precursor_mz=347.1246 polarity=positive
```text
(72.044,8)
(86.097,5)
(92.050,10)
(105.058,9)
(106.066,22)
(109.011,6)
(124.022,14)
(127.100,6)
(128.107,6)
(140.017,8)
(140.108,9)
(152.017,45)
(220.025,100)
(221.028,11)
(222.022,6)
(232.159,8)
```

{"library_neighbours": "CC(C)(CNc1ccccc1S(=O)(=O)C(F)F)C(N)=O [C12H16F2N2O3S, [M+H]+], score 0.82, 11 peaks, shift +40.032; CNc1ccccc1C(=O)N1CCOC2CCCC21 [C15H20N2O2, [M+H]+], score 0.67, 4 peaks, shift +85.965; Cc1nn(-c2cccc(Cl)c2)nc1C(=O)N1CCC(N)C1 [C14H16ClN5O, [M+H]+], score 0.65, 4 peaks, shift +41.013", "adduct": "[M+H]+", "candidate_formulas": "C12H21F3N2O4S (-0.3 ppm), C15H20F2N2O3S (+3.0 ppm), C12H22ClF3N4S (-9.4 ppm); 87 CHNOPSFCl formulas within 10 ppm", "formula": "C15H20F2N2O3S", "precursor_ion": "C15H21F2N2O3S+", "smiles": "O=C(CCNc1ccccc1S(=O)(=O)C(F)F)NC1CCCC1", "instrument": "Bruker timsTOF Pro 2", "collision_energy": "40 eV", "ccs": "180.6"}
